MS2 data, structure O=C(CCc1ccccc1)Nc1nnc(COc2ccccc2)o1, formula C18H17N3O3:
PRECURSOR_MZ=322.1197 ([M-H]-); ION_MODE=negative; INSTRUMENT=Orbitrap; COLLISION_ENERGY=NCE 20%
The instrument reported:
low: 97.0275; 120.0448; 131.0369; 133.0287 | mid: 148.0760; 173.0711; 229.0845; 322.1187 | high: 41.9980; 93.0339; 190.0612
